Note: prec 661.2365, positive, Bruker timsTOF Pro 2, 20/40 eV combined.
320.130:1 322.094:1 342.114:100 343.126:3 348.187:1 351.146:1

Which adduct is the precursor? [2M+Na]+. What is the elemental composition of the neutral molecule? C15H15F2N5O. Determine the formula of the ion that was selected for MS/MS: C30H30F4N10NaO2+.
